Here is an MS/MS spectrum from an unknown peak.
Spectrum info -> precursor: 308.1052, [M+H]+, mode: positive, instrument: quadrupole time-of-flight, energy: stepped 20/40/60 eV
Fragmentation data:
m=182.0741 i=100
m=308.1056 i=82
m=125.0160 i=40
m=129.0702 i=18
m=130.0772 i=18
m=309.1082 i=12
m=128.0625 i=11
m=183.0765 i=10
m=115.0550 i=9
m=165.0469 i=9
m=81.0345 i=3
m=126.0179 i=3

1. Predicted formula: C16H18ClNO3
2. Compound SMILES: C1C(=O)OCC1CC(=O)NC1(Cc2cccc(Cl)c2)CC1
